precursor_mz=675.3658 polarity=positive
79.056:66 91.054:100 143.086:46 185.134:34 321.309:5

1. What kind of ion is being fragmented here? [2M+H]+
2. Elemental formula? C20H23N3O2
3. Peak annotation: 185.134 C14H17+; 91.054 C7H7+
4. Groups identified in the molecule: amide; benzene ring; pyrimidine
5. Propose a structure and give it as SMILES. Cn1ccc(NC(=O)C2(Cc3ccccc3)CC3CCC2C3)nc1=O
6. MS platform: Bruker timsTOF Pro 2
7. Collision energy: 60 eV
8. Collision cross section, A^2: 240.4
